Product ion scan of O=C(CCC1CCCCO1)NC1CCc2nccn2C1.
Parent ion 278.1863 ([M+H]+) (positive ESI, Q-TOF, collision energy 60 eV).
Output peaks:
| mz | I(rel) |
| ---: | ---: |
| 79.054 | 17 |
| 81.045 | 43 |
| 81.070 | 17 |
| 82.053 | 75 |
| 95.060 | 60 |
| 106.052 | 62 |
| 119.061 | 51 |
| 121.076 | 100 |
Collision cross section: 167.1
